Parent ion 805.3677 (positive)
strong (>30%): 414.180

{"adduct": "[2M+Na]+", "formula": "C23H25N3O3", "precursor_ion": "C46H50N6NaO6+", "fragments": "414.180 C23H25N3NaO3+", "instrument": "Bruker timsTOF Pro 2", "collision_energy": "20 eV", "ccs": "269.1"}
